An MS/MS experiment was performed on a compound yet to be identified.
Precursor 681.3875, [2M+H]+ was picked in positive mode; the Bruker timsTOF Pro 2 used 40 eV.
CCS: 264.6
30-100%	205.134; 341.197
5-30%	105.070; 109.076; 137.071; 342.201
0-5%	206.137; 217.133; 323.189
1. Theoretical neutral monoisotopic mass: 340.1899
2. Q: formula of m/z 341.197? C19H25N4O2+
3. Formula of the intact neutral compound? C19H24N4O2
4. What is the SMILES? c1cc(C)ccc1CN1CCC(NC(=O)Cc2c(C)n[nH]c2C)C1=O
5. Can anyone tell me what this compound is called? 2-(3,5-dimethyl-1H-pyrazol-4-yl)-N-{1-[(4-methylphenyl)methyl]-2-oxopyrrolidin-3-yl}acetamide
